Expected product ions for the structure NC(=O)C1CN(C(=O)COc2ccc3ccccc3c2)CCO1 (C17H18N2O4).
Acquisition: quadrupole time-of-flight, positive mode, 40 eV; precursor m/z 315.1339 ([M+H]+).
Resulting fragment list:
- 70.029 (113) = C3H4NO+
- 84.045 (58) = C4H6NO+
- 85.052 (88) = C4H7NO+
- 86.060 (589) = C4H8NO+
- 95.037 (128) = C5H5NO+
- 98.061 (328) = C5H8NO+
- 112.064 (99) = C5H8N2O+
- 114.055 (116) = C5H8NO2+
- 116.035 (54) = C4H6NO3+
- 127.057 (999) = C10H7+
- 129.071 (897) = C10H9+
- 143.082 (509) = C6H11N2O2+
- 144.058 (365) = C10H8O+
- 157.066 (933) = C11H9O+
- 171.077 (65) = C7H11N2O3+
- 185.060 (67) = C12H9O2+
